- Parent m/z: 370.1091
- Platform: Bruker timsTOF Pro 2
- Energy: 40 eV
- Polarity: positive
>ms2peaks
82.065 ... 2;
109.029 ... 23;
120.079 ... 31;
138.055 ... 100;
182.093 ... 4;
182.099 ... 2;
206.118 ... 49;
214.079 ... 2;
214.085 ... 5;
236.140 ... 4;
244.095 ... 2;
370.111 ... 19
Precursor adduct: [M+Na]+
Formula: C18H21NO4S
Structure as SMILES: CN(C(=O)c1occc1CS(=O)(=O)c1ccccc1)C1CCCC1
Name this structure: 3-[(benzenesulfonyl)methyl]-N-cyclopentyl-N-methylfuran-2-carboxamide
